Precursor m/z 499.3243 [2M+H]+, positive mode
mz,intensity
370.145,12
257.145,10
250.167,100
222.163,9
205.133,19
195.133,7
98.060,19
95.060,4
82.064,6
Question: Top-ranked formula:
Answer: C12H19N5O
Question: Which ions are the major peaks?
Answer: 250.167 C12H20N5O+, 98.060 C5H8NO+, 95.060 C5H7N2+, 82.064 C5H8N+
Question: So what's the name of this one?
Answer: 1-(3-aminopiperidin-1-yl)-2-(4-cyclopropyl-1H-1,2,3-triazol-1-yl)ethan-1-one
Question: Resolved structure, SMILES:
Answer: c1c(C2CC2)nnn1CC(=O)N1CCCC(N)C1
Question: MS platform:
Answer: Bruker timsTOF Pro 2
Question: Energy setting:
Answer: stepped 20/40/60 eV
Question: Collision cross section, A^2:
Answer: 217.7
